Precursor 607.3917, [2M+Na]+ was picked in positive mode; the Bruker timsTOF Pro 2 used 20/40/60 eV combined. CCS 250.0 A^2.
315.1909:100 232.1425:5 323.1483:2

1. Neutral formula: C14H24N6O
2. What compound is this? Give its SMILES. C1(n2nnnc2CNC(=O)NCC2(CC)CCCC2)CC1
